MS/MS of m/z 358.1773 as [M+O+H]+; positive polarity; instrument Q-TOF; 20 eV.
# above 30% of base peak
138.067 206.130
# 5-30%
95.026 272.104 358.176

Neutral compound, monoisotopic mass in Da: 341.1739
Fragment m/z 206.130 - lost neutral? C8H8O3
Molecular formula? C19H23N3O3
Sum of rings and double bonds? 10
Predicted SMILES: COc1ccc2c(c1)OCCN(C(=O)c1ccnn1C1CCCC1)C2
State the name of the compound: 4-(1-cyclopentyl-1H-pyrazole-5-carbonyl)-8-methoxy-2,3,4,5-tetrahydro-1,4-benzoxazepine
